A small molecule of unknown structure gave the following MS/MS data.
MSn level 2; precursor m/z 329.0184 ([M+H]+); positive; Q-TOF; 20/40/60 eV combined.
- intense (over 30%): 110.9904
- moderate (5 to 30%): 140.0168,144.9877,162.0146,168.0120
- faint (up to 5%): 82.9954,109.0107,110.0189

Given [M+H]+, one obtains M = 329.0184 - 1.0073 = 328.0111 Da.
118 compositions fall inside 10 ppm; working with C13H13ClN2O2S2 (+1.3 ppm; RDBE 8).
Fragment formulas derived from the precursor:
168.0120 C7H6NO2S+, loss of C6H8ClNS
162.0146 C6H9ClNS+, loss of C7H5NO2S
144.9877 C6H6ClS+, loss of C7H8N2O2S
140.0168 C6H6NOS+, loss of C7H8ClNOS
110.9904 C5H3OS+, loss of C8H11ClN2OS
We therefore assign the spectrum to O=C(CNC(=O)c1cccs1)NCCc1ccc(Cl)s1, a compound of formula C13H13ClN2O2S2.
